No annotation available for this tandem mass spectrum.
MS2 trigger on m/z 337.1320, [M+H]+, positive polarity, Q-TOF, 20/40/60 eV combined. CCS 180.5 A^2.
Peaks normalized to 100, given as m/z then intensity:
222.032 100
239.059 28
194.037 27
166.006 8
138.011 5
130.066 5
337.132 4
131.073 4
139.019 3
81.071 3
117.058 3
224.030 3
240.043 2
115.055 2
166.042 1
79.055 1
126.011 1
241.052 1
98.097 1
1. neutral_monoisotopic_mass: 336.1241
2. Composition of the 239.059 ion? C11H12ClN2O2+
3. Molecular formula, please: C17H21ClN2O3
4. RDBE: 8
5. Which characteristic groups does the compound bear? amide; lactam; alcohol; benzene ring; aryl chloride
6. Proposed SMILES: O=C(NC1(CO)CCCC1)c1cc(N2CCCC2=O)ccc1Cl
